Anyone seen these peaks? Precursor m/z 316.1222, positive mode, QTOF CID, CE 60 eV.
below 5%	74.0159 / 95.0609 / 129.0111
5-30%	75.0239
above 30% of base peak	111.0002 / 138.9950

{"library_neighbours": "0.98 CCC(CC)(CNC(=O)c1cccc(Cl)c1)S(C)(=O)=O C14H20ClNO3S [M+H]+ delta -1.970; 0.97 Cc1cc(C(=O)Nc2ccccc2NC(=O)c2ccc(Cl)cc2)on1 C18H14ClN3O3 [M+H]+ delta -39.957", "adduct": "[M+H]+", "formula": "C17H18ClN3O", "groups": "amide, benzene ring, pyridine, piperidine, aryl chloride", "smiles": "O=C(c1ccc(Cl)cc1)N1CCC(Nc2cccnc2)CC1", "name": "N-[1-(4-chlorobenzoyl)piperidin-4-yl]pyridin-3-amine"}
